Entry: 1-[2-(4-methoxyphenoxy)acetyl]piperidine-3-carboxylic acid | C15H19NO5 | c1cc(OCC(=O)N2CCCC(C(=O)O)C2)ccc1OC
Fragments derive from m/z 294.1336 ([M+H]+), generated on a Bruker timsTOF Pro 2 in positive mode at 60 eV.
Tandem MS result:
[84.081[100%] <C5H10N+> / 109.029[42%] <C6H5O2+> / 77.039[36%] <C6H5+> / 126.092[29%] <C7H12NO+> / 82.065[23%] <C5H8N+> / 92.026[18%] <C6H4O+> / 110.060[14%] <C6H8NO+> / 128.071[13%] <C6H10NO2+> / 81.034[12%] <C5H5O+> / 79.054[9%] <C6H7+> / 109.066[8%] <C7H9O+> / 94.042[6%] <C6H6O+> / 137.061[6%] <C8H9O2+> / 67.054[5%] <C5H7+> / 107.049[5%] <C7H7O+> / 124.053[5%] <C7H8O2+> / 68.050[4%] <C4H6N+> / 83.073[4%] <C5H9N+> / 100.077[4%] <C5H10NO+> / 95.050[3%] <C6H7O+>]
CCS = 169.1
